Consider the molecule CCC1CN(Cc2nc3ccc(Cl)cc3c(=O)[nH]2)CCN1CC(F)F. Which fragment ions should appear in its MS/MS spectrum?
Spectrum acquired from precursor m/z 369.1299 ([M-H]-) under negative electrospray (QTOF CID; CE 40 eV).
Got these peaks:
192.0097 (0.60) (C9H5ClN2O-); 218.0124 (0.08) (C10H5ClN3O-); 220.0284 (0.11) (C10H7ClN3O-); 234.0436 (0.03) (C11H9ClN3O-); 275.0709 (0.11) (C13H12ClN4O-); 329.1165 (0.10) (C17H18ClN4O-); 349.1234 (0.14) (C17H19ClFN4O-); 369.1292 (1.00) (C17H20ClF2N4O-)
Ion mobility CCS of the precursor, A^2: 188.3
